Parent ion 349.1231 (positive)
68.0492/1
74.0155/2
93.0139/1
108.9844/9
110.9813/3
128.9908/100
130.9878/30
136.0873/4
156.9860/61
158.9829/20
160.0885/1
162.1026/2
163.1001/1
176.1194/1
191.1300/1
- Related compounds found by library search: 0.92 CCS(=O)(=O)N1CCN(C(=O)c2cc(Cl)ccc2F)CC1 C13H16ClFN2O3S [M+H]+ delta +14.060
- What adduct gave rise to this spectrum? [M+H]+
- Enter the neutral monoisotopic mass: 348.1153
- Candidate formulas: C17H18ClFN4O (+1.5 ppm), C15H23ClFN2O2P (-3.3 ppm), C12H20F4N2O3S (+7.9 ppm), C18H21O5P (+9.1 ppm), C16H23F2O2PS (+9.7 ppm); 93 CHNOPSFCl formulas within 10 ppm
- What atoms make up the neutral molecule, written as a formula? C17H18ClFN4O
- Assign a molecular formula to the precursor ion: C17H19ClFN4O+
- Which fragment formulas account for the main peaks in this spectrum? 156.9860 C7H3ClFO+; 136.0873 C7H10N3+; 128.9908 C6H3ClF+; 108.9844 C6H2Cl+
- Identify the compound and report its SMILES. O=C(c1cc(F)cc(Cl)c1)N1CCCC(c2n[nH]c(C3CC3)n2)C1
- MS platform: Bruker timsTOF Pro 2
- Collision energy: 60 eV
- CCS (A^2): 180.7
